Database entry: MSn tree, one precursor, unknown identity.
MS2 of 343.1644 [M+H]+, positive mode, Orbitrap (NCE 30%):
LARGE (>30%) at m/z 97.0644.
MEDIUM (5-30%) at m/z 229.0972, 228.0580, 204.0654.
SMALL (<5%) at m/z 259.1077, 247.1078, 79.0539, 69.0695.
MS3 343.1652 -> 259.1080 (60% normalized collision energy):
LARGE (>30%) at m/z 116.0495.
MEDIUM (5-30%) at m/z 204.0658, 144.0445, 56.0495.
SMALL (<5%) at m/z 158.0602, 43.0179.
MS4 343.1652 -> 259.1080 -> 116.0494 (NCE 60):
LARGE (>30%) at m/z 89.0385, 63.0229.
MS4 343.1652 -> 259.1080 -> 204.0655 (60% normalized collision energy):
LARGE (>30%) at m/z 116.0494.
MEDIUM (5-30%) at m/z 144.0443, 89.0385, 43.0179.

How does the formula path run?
C19H23N2O4+ -(C5H8O)-> C14H15N2O3+ -(C6H9NO3)-> C8H6N+
C19H23N2O4+ -(C5H8O)-> C14H15N2O3+ -(C3H5N)-> C11H10NO3+
Anyone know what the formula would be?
C19H22N2O4
Record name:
4-(5-methyl-2-phenyl-1,3-oxazole-4-carbonyl)-1,8-dioxa-4-azaspiro[5.5]undecane
Propose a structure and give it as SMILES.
Cc1oc(-c2ccccc2)nc1C(=O)N1CCOC2(CCCOC2)C1
